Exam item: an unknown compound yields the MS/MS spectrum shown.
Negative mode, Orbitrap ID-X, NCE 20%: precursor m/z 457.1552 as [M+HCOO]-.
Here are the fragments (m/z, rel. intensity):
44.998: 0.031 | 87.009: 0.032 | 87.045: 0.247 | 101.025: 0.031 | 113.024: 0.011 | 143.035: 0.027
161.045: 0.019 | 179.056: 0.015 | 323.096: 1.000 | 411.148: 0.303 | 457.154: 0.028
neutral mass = 412.1581
precursor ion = C17H29O14-
fragments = 411.148 C16H27O12-; 323.096 C12H19O10-; 87.045 C4H7O2-
neutral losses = CH2O2 (formic acid from the adduct) to 411.148
formula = C16H28O12
rdbe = 3
class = Organooxygen compounds / Carbohydrates and carbohydrate conjugates
groups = ester; alcohol; glycoside
smiles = CC(C)C(=O)OCC1OC(OC2OC(CO)C(O)C(O)C2O)C(O)C(O)C1O
